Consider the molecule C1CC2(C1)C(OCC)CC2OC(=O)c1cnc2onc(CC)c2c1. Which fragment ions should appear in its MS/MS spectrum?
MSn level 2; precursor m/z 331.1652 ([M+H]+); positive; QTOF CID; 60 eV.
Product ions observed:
large (>30%): 119.0245 [C6H3N2O+]; 165.0303 [C7H5N2O3+]
medium (5-30%): 77.0385 [C6H5+]; 82.0289; 91.0294 [C5H3N2+]; 91.0548 [C7H7+]; 93.0448 [C5H5N2+]; 103.0295 [C6H3N2+]; 109.0401; 137.0352 [C6H5N2O2+]; 147.0197 [C7H3N2O2+]
small (<5%): 64.0182; 66.0339; 67.0541 [C5H7+]; 76.0182; 81.0448
Ion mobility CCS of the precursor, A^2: 186.8
